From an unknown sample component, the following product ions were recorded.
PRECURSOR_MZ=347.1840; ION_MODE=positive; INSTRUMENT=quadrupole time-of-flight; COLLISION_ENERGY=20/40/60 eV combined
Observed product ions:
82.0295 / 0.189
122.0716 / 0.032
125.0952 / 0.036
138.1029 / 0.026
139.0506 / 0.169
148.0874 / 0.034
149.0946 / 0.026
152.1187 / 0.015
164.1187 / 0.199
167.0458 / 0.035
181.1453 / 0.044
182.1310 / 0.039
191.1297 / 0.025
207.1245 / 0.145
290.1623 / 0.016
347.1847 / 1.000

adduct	[M+H]+
neutral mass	346.1753
precursor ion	C16H23N6O3+
formula	C16H22N6O3
rdbe	9
smiles	CC(C)c1nnc2n1CC(NC(=O)Cn1ccc(=O)n(C)c1=O)CC2
